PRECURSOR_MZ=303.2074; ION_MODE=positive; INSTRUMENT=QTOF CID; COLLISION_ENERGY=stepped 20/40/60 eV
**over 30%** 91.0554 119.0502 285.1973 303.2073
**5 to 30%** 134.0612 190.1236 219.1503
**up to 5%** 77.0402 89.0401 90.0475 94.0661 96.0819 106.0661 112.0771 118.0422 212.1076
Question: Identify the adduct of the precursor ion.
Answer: [M+H]+
Question: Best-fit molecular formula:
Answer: C18H26N2O2
Question: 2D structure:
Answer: CC(C)CNC(=O)c1cccc(CN2CC(O)C3(CC3)C2)c1
